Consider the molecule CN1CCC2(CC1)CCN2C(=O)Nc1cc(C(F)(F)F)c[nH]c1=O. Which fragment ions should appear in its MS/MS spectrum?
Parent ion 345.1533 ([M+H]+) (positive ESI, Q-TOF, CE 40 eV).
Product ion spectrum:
70.0651 <126> (C4H8N+), 81.0699 <92> (C6H9+), 98.0964 <296> (C6H12N+), 112.1124 <489> (C7H14N+), 124.0759 <86> (C7H10NO+)
124.1123 <322> (C8H14N+), 141.1394 <134> (C8H17N2+), 167.1183 <196> (C9H15N2O+), 179.0433 <999> (C6H6F3N2O+), 205.0225 <999> (C7H4F3N2O2+)
